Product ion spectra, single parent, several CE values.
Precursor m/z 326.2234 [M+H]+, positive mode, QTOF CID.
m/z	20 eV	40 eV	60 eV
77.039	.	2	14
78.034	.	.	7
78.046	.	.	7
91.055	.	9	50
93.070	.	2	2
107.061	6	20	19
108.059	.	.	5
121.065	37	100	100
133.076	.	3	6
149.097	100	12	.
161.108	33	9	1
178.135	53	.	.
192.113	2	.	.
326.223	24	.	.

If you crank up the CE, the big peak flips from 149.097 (C10H13O+) to 121.065 (C8H9O+).
Fragments	178.135 C10H16N3+; 161.108 C10H13N2+; 149.097 C10H13O+; 121.065 C8H9O+; 107.061 C6H7N2+; 91.055 C7H7+; 77.039 C6H5+
Formula	C20H27N3O
Smiles	CCC(NC1CCN(c2ccccn2)CC1)c1cccc(OC)c1
